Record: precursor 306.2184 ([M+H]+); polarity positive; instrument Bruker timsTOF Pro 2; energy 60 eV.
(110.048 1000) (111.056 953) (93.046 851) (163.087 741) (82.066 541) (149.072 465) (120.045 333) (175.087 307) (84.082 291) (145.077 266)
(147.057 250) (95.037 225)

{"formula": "C17H27N3O2", "groups": "amide; pyridine; piperidine", "smiles": "CCOc1ncccc1NC1CCN(C(=O)C(C)(C)C)CC1", "name": "1-{4-[(2-ethoxypyridin-3-yl)amino]piperidin-1-yl}-2,2-dimethylpropan-1-one"}
